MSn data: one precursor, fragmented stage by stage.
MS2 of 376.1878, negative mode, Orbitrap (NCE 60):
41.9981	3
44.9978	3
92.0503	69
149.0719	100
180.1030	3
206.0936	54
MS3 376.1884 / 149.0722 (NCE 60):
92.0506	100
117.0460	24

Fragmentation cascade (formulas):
C19H26N3O5-, minus C11H17NO4 gives C8H9N2O-
adduct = [M+HCOO]-
formula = C18H25N3O3
smiles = CNC(=O)c1ccc(NC(=O)CNC(=O)CCC2CCCC2)cc1
